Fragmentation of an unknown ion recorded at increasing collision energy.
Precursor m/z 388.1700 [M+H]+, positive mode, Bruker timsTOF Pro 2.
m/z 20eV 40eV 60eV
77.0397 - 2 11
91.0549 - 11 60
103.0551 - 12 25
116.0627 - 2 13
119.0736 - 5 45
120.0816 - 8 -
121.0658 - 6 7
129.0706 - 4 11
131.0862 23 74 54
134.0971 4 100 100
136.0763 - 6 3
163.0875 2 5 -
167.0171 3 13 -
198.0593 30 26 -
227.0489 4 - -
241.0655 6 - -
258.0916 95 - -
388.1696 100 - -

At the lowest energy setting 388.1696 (C20H26N3O3S+) is the base peak; at the highest, 134.0971 (C9H12N+) is.
Q: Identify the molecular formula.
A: C20H25N3O3S
Q: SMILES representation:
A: CNS(=O)(=O)c1ccc(C(C)NC(=O)NC2(C)Cc3ccccc3C2)cc1
Q: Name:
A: 3-(2-methyl-2,3-dihydro-1H-inden-2-yl)-1-{1-[4-(methylsulfamoyl)phenyl]ethyl}urea
